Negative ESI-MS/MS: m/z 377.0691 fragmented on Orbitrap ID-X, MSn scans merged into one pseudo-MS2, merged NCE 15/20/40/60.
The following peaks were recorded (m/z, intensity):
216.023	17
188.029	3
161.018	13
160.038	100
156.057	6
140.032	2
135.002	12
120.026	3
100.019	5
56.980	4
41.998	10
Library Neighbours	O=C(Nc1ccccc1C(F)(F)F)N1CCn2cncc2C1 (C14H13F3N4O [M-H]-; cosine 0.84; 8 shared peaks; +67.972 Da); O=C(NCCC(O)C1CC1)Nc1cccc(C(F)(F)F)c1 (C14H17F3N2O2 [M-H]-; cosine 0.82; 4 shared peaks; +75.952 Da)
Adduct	[M-H]-
Neutral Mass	378.0762
Formula	C17H13F3N4OS
Fragments	216.023 C10H6N3OS-; 161.018 C8H5N2S-; 160.038 C7H5F3N-; 120.026 C7H3FN-; 100.019 C7H2N-; 41.998 CNO-
Diagnostic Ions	41.998 = cyanate
Smiles	O=C(NCc1nccnc1-c1ccsc1)Nc1ccc(C(F)(F)F)cc1
